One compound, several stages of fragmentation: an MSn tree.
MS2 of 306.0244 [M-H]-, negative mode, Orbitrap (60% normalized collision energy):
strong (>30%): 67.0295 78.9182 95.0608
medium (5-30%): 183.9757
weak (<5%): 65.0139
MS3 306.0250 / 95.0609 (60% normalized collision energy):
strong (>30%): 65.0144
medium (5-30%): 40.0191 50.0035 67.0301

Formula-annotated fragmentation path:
C13H13BrN3O-, minus C8H6BrNO gives C5H7N2-
What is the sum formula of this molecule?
C13H14BrN3O
Annotation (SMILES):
CCn1cc(C(=O)Nc2ccc(Br)c(C)c2)cn1
